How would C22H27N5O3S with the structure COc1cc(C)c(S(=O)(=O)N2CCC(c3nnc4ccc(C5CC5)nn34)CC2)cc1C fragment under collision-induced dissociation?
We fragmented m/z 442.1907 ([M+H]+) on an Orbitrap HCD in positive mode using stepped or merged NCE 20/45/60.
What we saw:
30-100%: [442.1907 135.0804]
5-30%: [161.0822 306.1023 82.0650 151.0754 153.0910 105.0698 199.0424 187.0980 163.0867 242.1404 103.0541 79.0541]
0-5%: [91.0542 136.0882]
